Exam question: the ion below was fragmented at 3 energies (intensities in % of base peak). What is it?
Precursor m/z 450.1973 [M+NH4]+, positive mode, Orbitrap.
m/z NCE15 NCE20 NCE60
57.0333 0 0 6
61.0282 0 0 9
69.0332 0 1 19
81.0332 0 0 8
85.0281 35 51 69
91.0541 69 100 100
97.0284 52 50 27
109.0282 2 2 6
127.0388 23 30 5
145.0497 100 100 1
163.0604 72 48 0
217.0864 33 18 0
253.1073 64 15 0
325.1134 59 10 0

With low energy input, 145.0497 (C6H9O4+) is the prominent product ion; with high energy input, 91.0541 (C7H7+) is.
{"fragments": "325.1134 C12H21O10+, 253.1073 C13H17O5+, 217.0864 C13H13O3+, 163.0604 C6H11O5+, 145.0497 C6H9O4+, 127.0388 C6H7O3+, 97.0284 C5H5O2+, 91.0541 C7H7+", "formula": "C19H28O11", "smiles": "OCC1OC(OCC2OC(OCc3ccccc3)C(O)C(O)C2O)C(O)C(O)C1O", "name": "Benzyl gentiobioside", "reported_from": "Prunus persica, Prunus cerasus"}
